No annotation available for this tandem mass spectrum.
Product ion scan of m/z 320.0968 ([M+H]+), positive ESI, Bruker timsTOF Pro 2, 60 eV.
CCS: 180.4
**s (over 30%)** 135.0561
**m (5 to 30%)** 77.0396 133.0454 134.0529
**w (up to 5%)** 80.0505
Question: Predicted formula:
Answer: C16H15ClFN3O
Question: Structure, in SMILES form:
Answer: O=C(NC1CC1c1ccc(Cl)c(F)c1)c1n[nH]c2c1CCC2
Question: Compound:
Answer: N-[(1R,2S)-2-(4-chloro-3-fluorophenyl)cyclopropyl]-1H,4H,5H,6H-cyclopenta[c]pyrazole-3-carboxamide
